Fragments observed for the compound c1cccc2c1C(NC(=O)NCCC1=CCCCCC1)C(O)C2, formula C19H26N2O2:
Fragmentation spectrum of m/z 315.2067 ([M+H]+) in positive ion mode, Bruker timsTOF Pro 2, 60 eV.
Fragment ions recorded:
77.0394 317
79.0551 418
81.0706 175
91.0547 173
103.0546 362
105.0703 999
115.0548 292
133.0653 702
Ion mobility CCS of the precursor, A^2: 178.8
